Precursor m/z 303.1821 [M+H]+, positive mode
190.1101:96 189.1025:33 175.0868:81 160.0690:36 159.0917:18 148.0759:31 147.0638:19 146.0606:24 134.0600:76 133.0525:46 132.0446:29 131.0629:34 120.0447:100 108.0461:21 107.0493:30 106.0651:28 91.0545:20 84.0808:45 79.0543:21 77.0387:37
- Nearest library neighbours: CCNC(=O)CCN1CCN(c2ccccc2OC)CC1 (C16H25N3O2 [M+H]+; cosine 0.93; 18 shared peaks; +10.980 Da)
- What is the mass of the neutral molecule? 302.1743
- What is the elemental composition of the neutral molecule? C16H22N4O2
- Annotate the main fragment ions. 190.1101 C11H14N2O+; 189.1025 C11H13N2O+; 175.0868 C10H11N2O+; 148.0759 C9H10NO+; 134.0600 C8H8NO+; 120.0447 C7H6NO+; 84.0808 C5H10N+; 77.0387 C6H5+
- Detected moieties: methoxy, tertiary amine, aniline nitrogen, benzene ring, piperazine
- Any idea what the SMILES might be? COc1ccccc1N1CCN(C(C)c2nnc(C)o2)CC1
- Instrument: Bruker timsTOF Pro 2
- Which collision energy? 60 eV
- CCS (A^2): 168.2
